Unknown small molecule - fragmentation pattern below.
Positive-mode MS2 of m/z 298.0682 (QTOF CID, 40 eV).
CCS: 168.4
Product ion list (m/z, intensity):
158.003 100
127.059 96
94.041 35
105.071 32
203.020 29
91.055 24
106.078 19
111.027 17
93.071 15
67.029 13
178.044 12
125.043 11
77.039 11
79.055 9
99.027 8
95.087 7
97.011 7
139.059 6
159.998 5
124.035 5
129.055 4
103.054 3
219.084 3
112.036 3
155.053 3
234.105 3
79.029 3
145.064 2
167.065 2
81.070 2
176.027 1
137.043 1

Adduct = [M+H]+
Formula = C12H15N3O2S2
Smiles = CC(C)(C)c1ccc(S(=O)(=O)Nc2ncccn2)s1
